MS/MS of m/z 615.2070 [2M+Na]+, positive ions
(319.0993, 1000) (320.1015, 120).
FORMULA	C13H14F2N4O2
INSTRUMENT	Bruker timsTOF Pro 2
COLLISION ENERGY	40 eV
CCS	241.9
